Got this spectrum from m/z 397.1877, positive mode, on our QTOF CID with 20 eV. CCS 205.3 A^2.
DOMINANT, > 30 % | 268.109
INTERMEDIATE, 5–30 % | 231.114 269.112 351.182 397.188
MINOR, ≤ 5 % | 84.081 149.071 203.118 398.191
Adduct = [M+H]+
Candidate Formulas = C21H24N4O4 (+1.7 ppm), C17H31F2N2O2PS (-1.9 ppm), C19H32ClF2O2P (+1.9 ppm), C20H29ClF4O (-9.8 ppm); 100 CHNOPSFCl formulas within 10 ppm
Formula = C21H24N4O4
Fragments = 351.182 C20H23N4O2+, 268.109 C15H14N3O2+, 231.114 C13H15N2O2+, 203.118 C12H15N2O+, 149.071 C8H9N2O+
Neutral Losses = CH2O2 (formic acid (or H2O + CO)) to 351.182
Groups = carboxylic acid, amide, benzene ring, piperidine, pyrazole
Smiles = Cn1nc(C(=O)Nc2cccc(C(=O)N3CCCCC3C(=O)O)c2)cc1C1CC1
